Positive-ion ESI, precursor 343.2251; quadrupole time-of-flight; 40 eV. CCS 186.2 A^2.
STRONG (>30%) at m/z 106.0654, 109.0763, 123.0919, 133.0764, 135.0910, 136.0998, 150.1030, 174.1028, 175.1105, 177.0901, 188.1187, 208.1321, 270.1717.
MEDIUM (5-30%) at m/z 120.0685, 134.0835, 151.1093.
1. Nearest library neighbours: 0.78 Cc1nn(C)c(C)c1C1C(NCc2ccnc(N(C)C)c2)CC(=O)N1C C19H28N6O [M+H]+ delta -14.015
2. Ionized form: [M+H]+
3. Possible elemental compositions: C18H26N6O (+3.0 ppm), C12H28F2N6O3 (-3.7 ppm), C10H30N8O3S (+4.9 ppm), C11H31N6O4P (+9.9 ppm); 25 CHNOPSFCl formulas within 10 ppm
4. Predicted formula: C18H26N6O
5. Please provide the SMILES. Cc1c(C2C(NCc3ccnc(N(C)C)c3)CC(=O)N2C)cnn1C
